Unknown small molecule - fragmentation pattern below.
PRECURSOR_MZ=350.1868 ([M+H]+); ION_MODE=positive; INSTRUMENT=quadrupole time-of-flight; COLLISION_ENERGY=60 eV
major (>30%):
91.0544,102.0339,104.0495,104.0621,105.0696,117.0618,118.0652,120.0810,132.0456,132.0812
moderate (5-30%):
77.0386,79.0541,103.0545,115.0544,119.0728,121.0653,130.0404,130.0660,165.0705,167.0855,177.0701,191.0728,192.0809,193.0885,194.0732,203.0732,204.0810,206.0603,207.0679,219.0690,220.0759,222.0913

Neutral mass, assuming [M+H]+: 350.1868 - 1.0073 = 349.1795 Da.
With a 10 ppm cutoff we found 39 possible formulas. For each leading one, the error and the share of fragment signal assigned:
C21H23N3O2 +1.4 ppm, 88%
C18H24FN3O3 -1.9 ppm, 77%
C16H24ClN7 +3.9 ppm, 83%
C14H20FN9O +5.8 ppm, 84%
C17H19N9 +9.1 ppm, 84%
Taking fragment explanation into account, C21H23N3O2 ranks highest (+1.4 ppm; RDBE 12).
Sub-formulas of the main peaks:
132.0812 C9H10N+, loss of C12H14N2O2
132.0456 C8H6NO+, loss of C13H18N2O
120.0810 C8H10N+, loss of C13H14N2O2
118.0652 C8H8N+, loss of C13H16N2O2
105.0696 C8H9+, loss of C13H15N3O2
104.0621 C8H8+, loss of C13H16N3O2
104.0495 C7H6N+, loss of C14H18N2O2
102.0339 C7H4N+, loss of C14H20N2O2
91.0544 C7H7+, loss of C14H17N3O2; benzyl/tropylium
Formula C21H23N3O2 - structure N#Cc1cccc(OCC(=O)NCc2cccc(CN3CCCC3)c2)c1.
